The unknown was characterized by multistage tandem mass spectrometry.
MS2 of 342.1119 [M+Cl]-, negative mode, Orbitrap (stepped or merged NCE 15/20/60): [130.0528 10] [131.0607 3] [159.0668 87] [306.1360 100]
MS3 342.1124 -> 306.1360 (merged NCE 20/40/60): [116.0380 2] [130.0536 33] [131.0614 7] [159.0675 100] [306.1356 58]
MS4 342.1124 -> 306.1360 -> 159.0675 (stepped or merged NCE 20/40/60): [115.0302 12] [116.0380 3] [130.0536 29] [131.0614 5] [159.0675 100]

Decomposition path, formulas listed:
C17H17ClN5O- -(ClH)-> C17H16N5O- -(C9H9NO)-> C8H7N4-
So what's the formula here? C17H17N5O
Can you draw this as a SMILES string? Cc1cc(C)cc(NC(=O)Cc2nc(-c3ccccn3)n[nH]2)c1
Compound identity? N~1~-(3,5-DIMETHYLPHENYL)-2-[3-(2-PYRIDYL)-1H-1,2,4-TRIAZOL-5-YL]ACETAMIDE
